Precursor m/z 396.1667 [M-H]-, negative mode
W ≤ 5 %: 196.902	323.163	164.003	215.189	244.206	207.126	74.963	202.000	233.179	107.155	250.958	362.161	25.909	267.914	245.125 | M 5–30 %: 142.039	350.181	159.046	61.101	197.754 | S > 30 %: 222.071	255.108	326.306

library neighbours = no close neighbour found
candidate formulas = C10H24ClF4N9O (+2.8 ppm), C18H22F3N5O2 (+3.6 ppm), C14H28ClF4N3O3 (-3.9 ppm), C18H20FN9O (-8.8 ppm), C15H29FN3O6P (-9.6 ppm); 88 CHNOPSFCl formulas within 10 ppm
formula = C18H22F3N5O2
groups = amide; tertiary amine; benzene ring; piperidine; trifluoromethyl
smiles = CCn1cnnc1C1CCCN(CC(=O)Nc2ccc(OC(F)(F)F)cc2)C1
instrument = Bruker timsTOF Pro 2
collision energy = 40 eV
ccs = 201.8
